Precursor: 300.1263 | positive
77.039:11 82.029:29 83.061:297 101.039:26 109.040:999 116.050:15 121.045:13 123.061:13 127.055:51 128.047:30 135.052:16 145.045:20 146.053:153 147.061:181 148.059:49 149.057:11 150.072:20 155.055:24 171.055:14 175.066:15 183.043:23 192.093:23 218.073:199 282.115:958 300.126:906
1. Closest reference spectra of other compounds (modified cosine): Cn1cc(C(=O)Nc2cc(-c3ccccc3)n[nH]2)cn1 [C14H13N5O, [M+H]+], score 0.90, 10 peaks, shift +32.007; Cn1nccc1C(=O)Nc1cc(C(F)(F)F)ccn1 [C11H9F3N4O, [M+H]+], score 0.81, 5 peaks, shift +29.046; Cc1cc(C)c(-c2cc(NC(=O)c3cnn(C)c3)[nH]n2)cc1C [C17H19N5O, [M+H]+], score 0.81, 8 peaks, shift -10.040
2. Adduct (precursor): [M+H]+
3. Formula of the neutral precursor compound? C15H14FN5O
4. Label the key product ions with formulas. 282.115 C15H13FN5+, 218.073 C11H9FN3O+, 109.040 C5H5N2O+, 83.061 C4H7N2+
5. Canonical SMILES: Cc1ccc(F)c(-c2cc(NC(=O)c3cnn(C)c3)[nH]n2)c1
6. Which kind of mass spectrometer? Bruker timsTOF Pro 2
7. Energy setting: 20/40/60 eV combined
8. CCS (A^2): 171.2
